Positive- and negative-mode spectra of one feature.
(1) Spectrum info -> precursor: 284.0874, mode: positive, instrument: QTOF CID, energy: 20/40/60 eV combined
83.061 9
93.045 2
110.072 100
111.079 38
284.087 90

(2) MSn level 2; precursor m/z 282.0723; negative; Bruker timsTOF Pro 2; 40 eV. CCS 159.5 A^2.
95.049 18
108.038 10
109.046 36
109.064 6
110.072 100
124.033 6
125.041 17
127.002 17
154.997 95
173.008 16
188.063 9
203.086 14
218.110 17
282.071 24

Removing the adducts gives 283.0801 from 284.0874 as [M+H]+; 283.0796 from 282.0723 as [M-H]-.
FORMULA: C12H14FN3O2S
FRAGMENTS: from the [M+H]+ precursor, 110.072 C5H8N3+, 83.061 C4H7N2+
SMILES: Cc1cc(NS(=O)(=O)c2cc(F)ccc2C)n(C)n1
